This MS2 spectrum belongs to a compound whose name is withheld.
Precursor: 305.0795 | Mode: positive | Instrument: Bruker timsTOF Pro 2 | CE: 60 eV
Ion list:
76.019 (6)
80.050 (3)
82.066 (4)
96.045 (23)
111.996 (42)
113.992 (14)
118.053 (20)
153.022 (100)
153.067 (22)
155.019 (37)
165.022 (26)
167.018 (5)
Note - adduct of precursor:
[M+H]+
Dominant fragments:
165.022 C8H6ClN2+, 153.067 C7H9N2O2+, 153.022 C7H6ClN2+, 118.053 C7H6N2+, 96.045 C5H6NO+, 82.066 C5H8N+, 80.050 C5H6N+, 76.019 C5H2N+
Fragment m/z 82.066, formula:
C5H8N+
Interpret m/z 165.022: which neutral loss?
C6H8N2O2
What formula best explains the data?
C14H13ClN4O2
Which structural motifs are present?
imide, tertiary amine, pyridine, pyrrolidine, imidazole, aryl chloride
Structure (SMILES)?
O=C1NC(=O)C2CN(Cc3cnc4ccc(Cl)cn34)CC12
